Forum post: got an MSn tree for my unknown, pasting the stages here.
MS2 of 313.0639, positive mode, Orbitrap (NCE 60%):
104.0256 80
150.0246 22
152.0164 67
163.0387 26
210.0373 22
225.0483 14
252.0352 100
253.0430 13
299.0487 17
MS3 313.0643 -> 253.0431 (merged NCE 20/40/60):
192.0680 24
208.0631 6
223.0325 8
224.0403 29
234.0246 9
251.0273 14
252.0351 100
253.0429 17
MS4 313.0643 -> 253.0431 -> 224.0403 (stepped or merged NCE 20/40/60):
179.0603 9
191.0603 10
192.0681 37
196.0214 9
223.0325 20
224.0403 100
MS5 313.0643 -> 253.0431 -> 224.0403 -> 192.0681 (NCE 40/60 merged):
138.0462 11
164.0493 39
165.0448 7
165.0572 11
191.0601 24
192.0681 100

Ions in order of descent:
C16H13N2O3S+ -(C2H4O2)-> C14H9N2OS+ -(CHO)-> C13H8N2S+ -(S)-> C13H8N2+
1. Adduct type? [M+H]+
2. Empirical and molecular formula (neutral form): C16H12N2O3S
3. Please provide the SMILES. COC(=O)c1ccc(C(=O)Nc2ccc3scnc3c2)cc1
